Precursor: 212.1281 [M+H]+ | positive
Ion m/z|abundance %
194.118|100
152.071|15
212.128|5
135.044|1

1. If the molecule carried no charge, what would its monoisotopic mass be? 211.1208
2. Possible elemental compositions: C11H17NO3 (-0.1 ppm), C9H19F2NS (+0.9 ppm), C6H18ClN5O (+4.0 ppm), C5H18N5O2P (+4.8 ppm)
3. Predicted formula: C11H17NO3
4. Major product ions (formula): 194.118 C11H16NO2+; 152.071 C8H10NO2+
5. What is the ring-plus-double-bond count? 4
6. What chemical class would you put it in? Phenols / Benzenediols
7. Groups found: phenol, alcohol, secondary amine, benzene ring
8. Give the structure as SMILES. CC(C)NCC(O)c1ccc(O)c(O)c1
9. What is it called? Isoproterenol
10. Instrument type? Orbitrap ID-X
11. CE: NCE 15%
